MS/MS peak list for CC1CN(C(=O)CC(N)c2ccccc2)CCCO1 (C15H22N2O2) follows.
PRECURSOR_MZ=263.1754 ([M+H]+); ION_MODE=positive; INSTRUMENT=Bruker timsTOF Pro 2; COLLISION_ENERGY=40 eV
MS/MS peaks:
major: 84.0457 [C4H6NO+],86.0613 [C4H8NO+],106.0662 [C7H8N+],114.0924 [C6H12NO+],142.0871 [C7H12NO2+]. moderate: 77.0398 [C6H5+],79.0556 [C6H7+],96.0817 [C6H10N+],98.0973 [C6H12N+],103.0551 [C8H7+],105.0706 [C8H9+],116.1079 [C6H14NO+],131.0501 [C9H7O+]. minor: 72.0822 [C4H10N+],86.0974 [C5H12N+],91.0553 [C7H7+],94.0657 [C6H8N+],158.1184 [C8H16NO2+].
CCS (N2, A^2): 165.0
